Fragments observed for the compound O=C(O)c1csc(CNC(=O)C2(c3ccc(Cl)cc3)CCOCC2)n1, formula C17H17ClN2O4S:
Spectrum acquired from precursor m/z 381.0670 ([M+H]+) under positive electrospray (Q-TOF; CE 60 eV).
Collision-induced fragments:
mz        Int.      ion
=============================
125.016   100       C7H6Cl+
137.016   96        C8H6Cl+
130.078   53        C10H10+
139.031   35        C8H8Cl+
129.070   35        C10H9+
165.047   30        C10H10Cl+
103.054   22        C8H7+
115.055   17        C9H7+
142.078   17        C11H10+
151.031   16        C9H8Cl+
116.062   14        C9H8+
102.047   10        C8H6+
